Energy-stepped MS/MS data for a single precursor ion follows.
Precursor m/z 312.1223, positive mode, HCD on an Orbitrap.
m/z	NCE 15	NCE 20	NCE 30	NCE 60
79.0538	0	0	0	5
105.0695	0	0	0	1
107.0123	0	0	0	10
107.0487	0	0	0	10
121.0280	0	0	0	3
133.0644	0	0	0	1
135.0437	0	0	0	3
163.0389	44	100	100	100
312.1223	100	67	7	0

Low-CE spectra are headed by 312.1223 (C18H18NO4+); high-CE spectra are headed by 163.0389 (C9H7O3+).
{"adduct": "[M+H-H2O]+", "fragments": "163.0389 C9H7O3+; 107.0123 C6H3O2+", "formula": "C18H19NO5", "smiles": "O=C(NCC1(O)CCCc2occc21)c1cccc2c1OCCO2"}
